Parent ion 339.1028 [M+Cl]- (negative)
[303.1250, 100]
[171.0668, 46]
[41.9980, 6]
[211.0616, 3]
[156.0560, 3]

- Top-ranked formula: C18H16N4O
- Ion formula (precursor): C18H16ClN4O-
- Structure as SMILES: O=C(CCc1ccccc1)Nc1cnc(-c2cccnc2)nc1
- Assigned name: 3-PHENYL-N-[2-(PYRIDIN-3-YL)PYRIMIDIN-5-YL]PROPANAMIDE
- Which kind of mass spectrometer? Orbitrap ID-X
- CE: stepped or merged NCE 15/20/60
